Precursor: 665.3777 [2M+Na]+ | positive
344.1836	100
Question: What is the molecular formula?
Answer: C18H27NO4
Question: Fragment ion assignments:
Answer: 344.1836 C18H27NNaO4+
Question: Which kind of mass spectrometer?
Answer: Bruker timsTOF Pro 2
Question: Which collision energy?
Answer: 60 eV
Question: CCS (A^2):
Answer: 257.0
